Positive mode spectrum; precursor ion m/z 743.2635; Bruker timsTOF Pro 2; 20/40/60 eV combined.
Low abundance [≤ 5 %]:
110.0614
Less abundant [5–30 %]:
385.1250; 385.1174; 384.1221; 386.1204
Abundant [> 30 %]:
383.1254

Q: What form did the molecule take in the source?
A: [2M+Na]+
Q: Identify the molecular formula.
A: C18H21ClN4O2
Q: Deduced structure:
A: CCCN(Cc1nnc(-c2ccccc2Cl)o1)Cc1c(C)noc1C
